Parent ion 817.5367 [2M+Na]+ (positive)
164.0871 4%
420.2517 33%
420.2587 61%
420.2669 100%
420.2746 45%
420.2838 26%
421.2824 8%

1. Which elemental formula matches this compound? C24H35N3O2
2. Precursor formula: C48H70N6NaO4+
3. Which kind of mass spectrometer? Bruker timsTOF Pro 2
4. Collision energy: 40 eV
5. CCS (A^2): 290.5
